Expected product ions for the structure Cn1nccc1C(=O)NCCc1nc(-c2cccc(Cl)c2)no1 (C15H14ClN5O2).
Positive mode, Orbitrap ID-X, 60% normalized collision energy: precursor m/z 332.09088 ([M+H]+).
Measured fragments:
mz,intensity,formula
54.03354,7,C3H4N+
55.01756,30,C3H3O+
56.01280,2,C2H2NO+
83.05994,10,C4H7N2+
109.03915,100,C5H5N2O+
127.04971,5,
138.06569,2,C6H8N3O+
